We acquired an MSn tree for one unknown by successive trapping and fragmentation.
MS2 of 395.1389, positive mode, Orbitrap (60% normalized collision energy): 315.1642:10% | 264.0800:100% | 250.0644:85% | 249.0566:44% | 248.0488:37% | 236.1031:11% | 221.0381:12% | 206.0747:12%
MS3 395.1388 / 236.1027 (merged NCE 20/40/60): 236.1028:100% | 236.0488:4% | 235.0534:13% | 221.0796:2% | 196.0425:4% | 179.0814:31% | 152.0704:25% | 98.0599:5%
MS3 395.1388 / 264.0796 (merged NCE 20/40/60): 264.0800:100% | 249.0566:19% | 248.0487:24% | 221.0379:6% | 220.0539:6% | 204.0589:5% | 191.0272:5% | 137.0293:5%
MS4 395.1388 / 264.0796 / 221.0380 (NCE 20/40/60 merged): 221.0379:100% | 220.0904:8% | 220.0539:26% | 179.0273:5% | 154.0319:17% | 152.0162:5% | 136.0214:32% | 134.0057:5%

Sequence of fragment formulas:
C17H23N4O5S+, minus C5H9NO3 gives C12H14N3O2S+, minus C2H5N gives C10H9N2O2S+
{"adduct": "[M+H]+", "formula": "C17H22N4O5S", "smiles": "N(CC(=O)OCC)C(=O)CSc1c(CC)cnc2c1c(=O)n(C)c(=O)n2C"}
